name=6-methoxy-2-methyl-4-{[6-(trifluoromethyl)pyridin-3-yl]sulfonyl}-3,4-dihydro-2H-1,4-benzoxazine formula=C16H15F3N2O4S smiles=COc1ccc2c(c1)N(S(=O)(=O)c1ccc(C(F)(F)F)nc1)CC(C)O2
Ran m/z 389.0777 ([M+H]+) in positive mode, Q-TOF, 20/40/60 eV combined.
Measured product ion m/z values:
strong (>30%): 147.030,178.087,211.999 [C6H5F3NO2S+] | medium (5-30%): 127.024,128.031 [C6H4F2N+],137.061,148.037 [C6H5F3N+],150.056,150.092,163.064,325.117,389.078 [C16H16F3N2O4S+]
CCS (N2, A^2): 178.0
